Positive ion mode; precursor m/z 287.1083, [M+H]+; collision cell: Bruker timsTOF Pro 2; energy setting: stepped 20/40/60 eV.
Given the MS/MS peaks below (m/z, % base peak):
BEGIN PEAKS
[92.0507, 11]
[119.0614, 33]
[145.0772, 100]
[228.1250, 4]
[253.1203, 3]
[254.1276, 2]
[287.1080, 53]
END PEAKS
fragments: 145.0772 C9H9N2+, 119.0614 C7H7N2+
formula: C13H14N6S
rdbe: 10
groups: aniline nitrogen, thioether, pyridine, imidazole, pyrimidine
smiles: Cc1cccn2cc(CSc3nc(N)cc(N)n3)nc12
name: 2-[({8-methylimidazo[1,2-a]pyridin-2-yl}methyl)sulfanyl]pyrimidine-4,6-diamine
